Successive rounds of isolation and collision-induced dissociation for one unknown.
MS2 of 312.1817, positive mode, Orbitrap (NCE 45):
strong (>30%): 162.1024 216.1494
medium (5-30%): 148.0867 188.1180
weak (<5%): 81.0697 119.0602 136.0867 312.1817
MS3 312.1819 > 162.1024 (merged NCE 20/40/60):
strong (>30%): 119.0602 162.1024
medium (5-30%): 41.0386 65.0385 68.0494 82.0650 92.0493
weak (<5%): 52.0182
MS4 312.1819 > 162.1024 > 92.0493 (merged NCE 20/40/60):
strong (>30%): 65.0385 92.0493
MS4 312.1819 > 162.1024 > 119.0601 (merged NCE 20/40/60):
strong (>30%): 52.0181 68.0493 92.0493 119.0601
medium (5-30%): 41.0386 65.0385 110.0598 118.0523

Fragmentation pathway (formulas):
C17H22N5O+ -(C8H10N2O)-> C9H12N3+ -(C3H6N2)-> C6H6N+
C17H22N5O+ -(C8H10N2O)-> C9H12N3+ -(C2H5N)-> C7H7N2+
ADDUCT	[M+H]+
FORMULA	C17H21N5O
SMILES	c1cnc(OCC2CCCN(c3ccnc(C4CC4)n3)C2)nc1
